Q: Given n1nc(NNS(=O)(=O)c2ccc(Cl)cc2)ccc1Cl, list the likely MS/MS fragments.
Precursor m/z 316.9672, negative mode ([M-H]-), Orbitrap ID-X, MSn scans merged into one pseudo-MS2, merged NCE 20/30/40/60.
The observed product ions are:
5–30 %: 316.967, 126.996, 63.962, 44.998 | > 30 %: 174.962, 111.001
